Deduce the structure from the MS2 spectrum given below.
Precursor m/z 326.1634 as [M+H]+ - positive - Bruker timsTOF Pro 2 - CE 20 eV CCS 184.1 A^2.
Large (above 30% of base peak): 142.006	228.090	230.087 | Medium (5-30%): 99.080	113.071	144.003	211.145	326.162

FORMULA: C16H24ClN3O2
SMILES: Cn1cc(Cl)cc1C(=O)N1CCN(C(=O)CC(C)(C)C)CC1
